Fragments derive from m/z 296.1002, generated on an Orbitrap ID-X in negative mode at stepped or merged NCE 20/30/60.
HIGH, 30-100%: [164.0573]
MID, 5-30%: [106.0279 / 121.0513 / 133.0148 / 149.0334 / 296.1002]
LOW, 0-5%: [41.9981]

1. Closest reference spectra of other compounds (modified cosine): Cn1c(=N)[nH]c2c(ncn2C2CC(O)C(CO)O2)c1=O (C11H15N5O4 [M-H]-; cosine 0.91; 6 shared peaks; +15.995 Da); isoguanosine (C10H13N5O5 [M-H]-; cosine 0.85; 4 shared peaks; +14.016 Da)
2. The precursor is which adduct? [M-H]-
3. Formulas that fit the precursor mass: C10H21FN3O2PS (-0.5 ppm), C11H15N5O5 (+0.5 ppm), C12H22ClFNO2P (+4.7 ppm); 16 CHNOPSFCl formulas within 5 ppm
4. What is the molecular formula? C11H15N5O5
5. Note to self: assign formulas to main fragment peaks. 164.0573 C6H6N5O-, 121.0513 C4H9O4-, 106.0279 C4H2N4-, 41.9981 CNO-
6. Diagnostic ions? 41.9981 = cyanate
7. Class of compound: Purine nucleosides
8. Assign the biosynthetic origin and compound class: Carbohydrates > Nucleosides
9. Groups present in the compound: alcohol, imidazole, pyrimidine
10. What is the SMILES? c1(NC)nc(=O)c2ncn(C3OC(CO)C(O)C3O)c2[nH]1
11. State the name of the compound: N2-methyl-guanosine
12. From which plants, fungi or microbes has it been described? Lactobacillus acidophilus
